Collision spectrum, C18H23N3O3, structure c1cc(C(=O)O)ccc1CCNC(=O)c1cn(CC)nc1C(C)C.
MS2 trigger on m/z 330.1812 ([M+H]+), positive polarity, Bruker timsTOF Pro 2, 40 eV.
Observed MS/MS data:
mass = 97.077 | h = 56 / mass = 103.055 | h = 24 / mass = 105.070 | h = 47 / mass = 123.056 | h = 35 / mass = 131.050 | h = 100 / mass = 137.072 | h = 29 / mass = 139.124 | h = 30 / mass = 165.103 | h = 68
CCS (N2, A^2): 179.4
